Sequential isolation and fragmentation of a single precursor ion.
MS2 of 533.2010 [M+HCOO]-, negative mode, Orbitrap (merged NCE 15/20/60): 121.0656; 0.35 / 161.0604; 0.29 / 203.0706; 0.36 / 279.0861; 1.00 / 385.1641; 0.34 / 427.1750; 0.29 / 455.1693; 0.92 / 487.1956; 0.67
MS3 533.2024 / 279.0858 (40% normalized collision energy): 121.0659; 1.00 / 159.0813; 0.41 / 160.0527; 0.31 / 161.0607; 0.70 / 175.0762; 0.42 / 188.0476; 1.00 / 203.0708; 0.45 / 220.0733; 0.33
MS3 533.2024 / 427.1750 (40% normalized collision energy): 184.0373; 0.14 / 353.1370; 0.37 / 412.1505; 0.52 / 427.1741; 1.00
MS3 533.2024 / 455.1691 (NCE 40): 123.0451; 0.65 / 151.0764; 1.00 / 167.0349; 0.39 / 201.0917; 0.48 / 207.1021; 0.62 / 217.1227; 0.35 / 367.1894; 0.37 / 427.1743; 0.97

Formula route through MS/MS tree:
C27H33O11-, minus C13H18O5 gives C14H15O6-
C27H33O11-, minus C3H6O4 gives C24H27O7-
C27H33O11-, minus C2H6O3 gives C25H27O8-
{"formula": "C26H32O9", "class": "Steroid lactones", "name": "Terretonin", "smiles": "CC1(C)C(=O)CCC2(C)C1=C(O)C(=O)C1(C)C3C(=O)OC(C)(C(=O)OC)C(=O)C3(C)C(=C)CC21O"}
